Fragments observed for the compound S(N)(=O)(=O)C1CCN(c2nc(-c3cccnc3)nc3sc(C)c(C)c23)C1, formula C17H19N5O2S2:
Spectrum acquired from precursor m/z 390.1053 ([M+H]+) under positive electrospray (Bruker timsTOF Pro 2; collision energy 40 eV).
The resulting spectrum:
215.0642 : 3 C12H11N2S+, 240.0594 : 48 C13H10N3S+, 256.0781 : 9, 267.0714 : 3 C14H11N4S+, 269.0860 : 80 C14H13N4S+, 271.0846 : 6, 281.0864 : 21 C15H13N4S+, 283.0867 : 2, 307.1011 : 3 C17H15N4S+, 309.1172 : 100 C17H17N4S+, 311.1171 : 9, 390.1055 : 78 C17H20N5O2S2+
